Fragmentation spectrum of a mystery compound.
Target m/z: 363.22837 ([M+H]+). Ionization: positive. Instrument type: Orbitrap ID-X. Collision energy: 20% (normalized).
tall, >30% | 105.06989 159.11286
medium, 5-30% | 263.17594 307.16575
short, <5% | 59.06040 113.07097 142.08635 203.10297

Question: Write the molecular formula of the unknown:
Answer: C20H30N2O4
Question: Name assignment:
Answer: (3R,4S)-4-((R)-1-phenyl-ethylamino)-pyrrolidine-1,3-dicarboxylic acid 1-tert-butyl ester 3-ethyl ester
Question: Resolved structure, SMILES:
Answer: CCOC(=O)C1CN(C(=O)OC(C)(C)C)CC1NC(C)c1ccccc1
